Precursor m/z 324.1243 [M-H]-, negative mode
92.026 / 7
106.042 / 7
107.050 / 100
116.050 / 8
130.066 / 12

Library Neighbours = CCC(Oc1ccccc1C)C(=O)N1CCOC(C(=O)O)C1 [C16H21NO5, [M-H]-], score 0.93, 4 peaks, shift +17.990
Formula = C19H19NO4
Smiles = Cc1cccc(OCC(=O)N2CC(CC(=O)O)c3ccccc32)c1
Instrument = Bruker timsTOF Pro 2
Collision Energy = 60 eV
Ccs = 180.8
